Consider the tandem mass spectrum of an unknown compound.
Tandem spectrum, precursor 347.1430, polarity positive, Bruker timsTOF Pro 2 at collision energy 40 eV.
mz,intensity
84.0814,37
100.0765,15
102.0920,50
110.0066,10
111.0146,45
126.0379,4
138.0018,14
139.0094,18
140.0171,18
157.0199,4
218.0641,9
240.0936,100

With [M+H]+ as the ion type, we get M = 347.1430 - 1.0073 = 346.1357.
Only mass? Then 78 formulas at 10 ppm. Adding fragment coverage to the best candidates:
C11H22N8OS2 -0.2 ppm, 96%
C15H23FN2O4S -1.5 ppm, 96%
C18H22N2O3S +1.8 ppm, 100%
C13H23ClN6OS +4.2 ppm, 97%
C12H23N6O2PS +4.7 ppm, 100%
Tie-break: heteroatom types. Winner C18H22N2O3S (+1.8 ppm, RDBE 9); runner-up C12H23N6O2PS needs more element kinds.
Fragment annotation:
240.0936 C11H16N2O2S+, loss of C7H7O
140.0171 C6H6NOS+, loss of C12H17NO2
139.0094 C6H5NOS+, loss of C12H18NO2
138.0018 C6H4NOS+, loss of C12H19NO2
111.0146 C5H5NS+, loss of C13H18NO3
110.0066 C5H4NS+, loss of C13H19NO3
102.0920 C5H12NO+, loss of C13H11NO2S
100.0765 C5H10NO+, loss of C13H13NO2S
84.0814 C5H10N+, loss of C13H13NO3S
Result: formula C18H22N2O3S, SMILES CCC1(O)CN(C(=O)Cc2csc(COc3ccc(C)cc3)n2)C1
